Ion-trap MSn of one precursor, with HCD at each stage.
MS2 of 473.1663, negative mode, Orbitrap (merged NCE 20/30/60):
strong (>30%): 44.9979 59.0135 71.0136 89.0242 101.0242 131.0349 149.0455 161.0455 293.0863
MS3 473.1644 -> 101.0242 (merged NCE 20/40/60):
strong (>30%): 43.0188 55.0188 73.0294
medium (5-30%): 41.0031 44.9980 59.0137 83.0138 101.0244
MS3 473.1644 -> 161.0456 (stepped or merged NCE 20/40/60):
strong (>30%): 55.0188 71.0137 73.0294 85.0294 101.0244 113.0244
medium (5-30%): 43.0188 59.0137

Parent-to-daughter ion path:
C21H29O12- -(C17H24O9)-> C4H5O3-
C21H29O12- -(C15H20O7)-> C6H9O5-
Which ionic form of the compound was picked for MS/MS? [M+HCOO]-
Identify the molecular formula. C20H28O10
Canonical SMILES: OCC1OC(OCC2OC(OCC=Cc3ccccc3)C(O)C(O)C2O)C(O)C1O
Putative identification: Rosarin
Reported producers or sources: Rhodiola rosea, Rhodiola sachalinensis, Rhodiola crenulata, among others
